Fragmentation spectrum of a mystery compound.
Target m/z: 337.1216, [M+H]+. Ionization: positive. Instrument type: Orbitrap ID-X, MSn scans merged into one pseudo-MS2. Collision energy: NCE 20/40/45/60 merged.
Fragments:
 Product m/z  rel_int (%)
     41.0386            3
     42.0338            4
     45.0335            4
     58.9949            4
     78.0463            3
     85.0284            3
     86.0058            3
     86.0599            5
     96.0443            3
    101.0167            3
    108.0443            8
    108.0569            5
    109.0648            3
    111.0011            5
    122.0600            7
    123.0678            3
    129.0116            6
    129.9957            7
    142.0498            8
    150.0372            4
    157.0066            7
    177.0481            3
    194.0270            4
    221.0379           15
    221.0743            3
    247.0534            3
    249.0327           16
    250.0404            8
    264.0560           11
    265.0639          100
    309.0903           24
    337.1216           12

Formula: C16H20N2O4S
Smiles: CCOC(=O)c1sc(=Nc2ccc(OC)cc2)n(CCO)c1C
